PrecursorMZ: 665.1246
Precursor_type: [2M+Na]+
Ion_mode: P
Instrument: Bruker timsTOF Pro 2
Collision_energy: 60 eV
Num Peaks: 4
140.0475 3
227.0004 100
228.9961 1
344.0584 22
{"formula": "C16H11N5OS", "smiles": "Cc1ccccc1-c1nnc(Sc2ccc3nccnc3n2)o1"}
